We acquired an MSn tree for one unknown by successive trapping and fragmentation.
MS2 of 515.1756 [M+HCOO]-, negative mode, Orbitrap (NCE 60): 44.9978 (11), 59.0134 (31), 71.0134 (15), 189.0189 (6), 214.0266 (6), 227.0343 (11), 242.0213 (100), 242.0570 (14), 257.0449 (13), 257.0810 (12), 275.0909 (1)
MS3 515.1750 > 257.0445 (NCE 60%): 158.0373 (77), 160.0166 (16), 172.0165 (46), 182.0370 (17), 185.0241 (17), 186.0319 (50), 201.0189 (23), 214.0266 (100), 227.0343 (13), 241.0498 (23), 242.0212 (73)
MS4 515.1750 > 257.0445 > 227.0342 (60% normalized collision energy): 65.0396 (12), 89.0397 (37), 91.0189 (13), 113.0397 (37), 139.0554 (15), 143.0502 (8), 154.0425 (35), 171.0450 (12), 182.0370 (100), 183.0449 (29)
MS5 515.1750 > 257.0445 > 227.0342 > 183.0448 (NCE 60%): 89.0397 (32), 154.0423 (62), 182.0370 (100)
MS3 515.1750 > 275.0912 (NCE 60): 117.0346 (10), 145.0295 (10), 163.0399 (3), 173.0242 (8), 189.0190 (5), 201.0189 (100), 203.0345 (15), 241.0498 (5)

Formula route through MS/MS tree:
C23H31O13- -(C8H16O8)-> C15H15O5-
What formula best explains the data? C22H30O11. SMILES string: O(C)c1c(CC(O)C(C)(C)OC2OC(CO)C(O)C(O)C2O)c(OC)cc2oc(=O)ccc12. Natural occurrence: Toddalia asiatica.
